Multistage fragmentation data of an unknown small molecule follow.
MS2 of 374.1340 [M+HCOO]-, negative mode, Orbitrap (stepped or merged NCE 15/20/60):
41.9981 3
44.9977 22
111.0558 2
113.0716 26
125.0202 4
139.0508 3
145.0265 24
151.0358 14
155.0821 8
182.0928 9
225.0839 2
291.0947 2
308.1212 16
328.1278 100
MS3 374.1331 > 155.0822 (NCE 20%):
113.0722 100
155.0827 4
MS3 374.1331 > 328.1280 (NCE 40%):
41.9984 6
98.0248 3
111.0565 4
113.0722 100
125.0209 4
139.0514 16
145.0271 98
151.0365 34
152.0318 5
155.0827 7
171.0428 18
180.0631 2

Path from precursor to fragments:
C16H19F3N3O4- -(C9H8F3NO2)-> C7H11N2O2-
C16H19F3N3O4- -(CH2O2)-> C15H17F3N3O2-
FORMULA	C15H18F3N3O2
SMILES	NC(CC(=O)NCC(=O)NC1CC1)Cc1cc(F)c(F)cc1F
